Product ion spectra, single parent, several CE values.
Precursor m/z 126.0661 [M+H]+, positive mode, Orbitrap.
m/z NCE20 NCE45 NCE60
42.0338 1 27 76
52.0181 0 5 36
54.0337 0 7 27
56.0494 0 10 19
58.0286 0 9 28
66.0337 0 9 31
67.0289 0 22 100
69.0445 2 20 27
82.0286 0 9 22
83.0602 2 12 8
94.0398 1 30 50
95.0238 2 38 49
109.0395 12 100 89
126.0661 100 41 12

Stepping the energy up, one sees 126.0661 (C5H8N3O+) lose its lead to 67.0289 (C3H3N2+).
fragments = 109.0395 C5H5N2O+; 95.0238 C4H3N2O+; 94.0398 C4H4N3+; 83.0602 C4H7N2+; 69.0445 C3H5N2+; 67.0289 C3H3N2+
formula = C5H7N3O
class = Diazines / Pyrimidines and pyrimidine derivatives
name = 2-methoxypyrimidin-4-amine
smiles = c1(OC)nccc(N)n1
